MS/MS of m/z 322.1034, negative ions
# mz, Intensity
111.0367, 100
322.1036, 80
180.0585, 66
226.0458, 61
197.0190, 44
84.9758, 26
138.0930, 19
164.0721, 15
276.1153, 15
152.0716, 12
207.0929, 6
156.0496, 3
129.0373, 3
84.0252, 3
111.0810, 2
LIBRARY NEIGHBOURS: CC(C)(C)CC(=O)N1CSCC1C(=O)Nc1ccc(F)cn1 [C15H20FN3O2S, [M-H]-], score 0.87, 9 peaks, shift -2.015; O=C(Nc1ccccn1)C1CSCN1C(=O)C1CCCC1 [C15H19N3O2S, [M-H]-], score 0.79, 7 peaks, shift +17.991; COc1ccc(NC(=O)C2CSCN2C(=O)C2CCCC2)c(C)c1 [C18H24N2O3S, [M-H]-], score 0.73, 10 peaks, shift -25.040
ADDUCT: [M-H]-
CANDIDATE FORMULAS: C9H17F4N3O5 (+0.8 ppm), C15H18FN3O2S (+0.9 ppm), C12H20Cl2FN5 (+8.3 ppm); 53 CHNOPSFCl formulas within 10 ppm
FORMULA: C15H18FN3O2S
SMILES: C1CCCC1C(=O)N1CSCC1C(=O)Nc1ccc(F)cn1
NAME: 3-cyclopentanecarbonyl-N-(5-fluoropyridin-2-yl)-1,3-thiazolidine-4-carboxamide
INSTRUMENT: Bruker timsTOF Pro 2
COLLISION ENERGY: stepped 20/40/60 eV
CCS: 175.5
